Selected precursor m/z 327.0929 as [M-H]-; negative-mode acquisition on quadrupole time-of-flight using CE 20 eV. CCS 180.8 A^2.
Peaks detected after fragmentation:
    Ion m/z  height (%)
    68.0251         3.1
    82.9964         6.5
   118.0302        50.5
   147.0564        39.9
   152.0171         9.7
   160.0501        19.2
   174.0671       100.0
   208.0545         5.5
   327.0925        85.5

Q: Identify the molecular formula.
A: C16H16N4O2S
Q: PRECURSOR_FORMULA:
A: C16H15N4O2S-
Q: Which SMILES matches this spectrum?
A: CC(NC(=O)COc1ccccc1-c1nnc[nH]1)c1cccs1
Q: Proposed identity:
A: N-[1-(thiophen-2-yl)ethyl]-2-[2-(4H-1,2,4-triazol-3-yl)phenoxy]acetamide
